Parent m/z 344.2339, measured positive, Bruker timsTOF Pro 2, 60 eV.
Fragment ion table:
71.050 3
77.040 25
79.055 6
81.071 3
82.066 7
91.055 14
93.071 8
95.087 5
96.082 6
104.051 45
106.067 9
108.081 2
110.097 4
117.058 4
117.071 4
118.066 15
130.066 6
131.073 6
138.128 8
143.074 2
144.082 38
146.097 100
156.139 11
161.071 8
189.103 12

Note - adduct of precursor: [M+H]+. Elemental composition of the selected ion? C20H30N3O2+. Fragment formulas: 146.097 C10H12N+, 144.082 C10H10N+, 118.066 C8H8N+, 104.051 C7H6N+, 77.040 C6H5+. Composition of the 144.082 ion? C10H10N+. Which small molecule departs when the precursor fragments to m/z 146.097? C10H18N2O2. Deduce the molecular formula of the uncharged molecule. C20H29N3O2. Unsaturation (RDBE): 8. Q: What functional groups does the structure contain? aniline nitrogen; urea; benzene ring; piperidine; pyrrolidine. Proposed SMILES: O=C(NC1CCN(c2ccccc2)C1)N1CCC(C2CCCO2)CC1.
